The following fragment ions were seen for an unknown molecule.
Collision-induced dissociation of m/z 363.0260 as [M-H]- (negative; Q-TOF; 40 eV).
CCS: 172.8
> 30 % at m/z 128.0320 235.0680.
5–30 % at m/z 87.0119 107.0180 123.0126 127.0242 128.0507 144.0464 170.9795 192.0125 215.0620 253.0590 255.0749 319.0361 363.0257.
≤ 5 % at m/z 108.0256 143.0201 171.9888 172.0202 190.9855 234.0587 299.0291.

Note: [M-H]- assumed; M = 363.0260 + 1.0073 = 364.0333 Da.
Of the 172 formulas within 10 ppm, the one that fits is C16H10F2N2O4S (+0.9 ppm, RDBE 12).
Main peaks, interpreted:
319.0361 C15H9F2N2O2S-, loss of carbon dioxide (CO2)
192.0125 C9H6NO2S-, loss of C7H3F2NO2
170.9795 C6H2FNO2S-, loss of C10H7FNO2
128.0507 C9H6N-, loss of C7H3F2NO4S
128.0320 C6H4F2N-, loss of C10H5NO4S
Explained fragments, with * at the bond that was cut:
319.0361 *c1cc(NS(=O)(=O)c2cccc3ncccc23)c(F)cc1F
192.0125 *S(=O)(=O)c1cccc2ncccc12
128.0507 *c1cccc2ncccc12
128.0320 *Nc1cc(*)c(F)cc1F
Compound: N(c1cc(C(=O)O)c(F)cc1F)S(=O)(=O)c1cccc2ncccc12; Formula: C16H10F2N2O4S
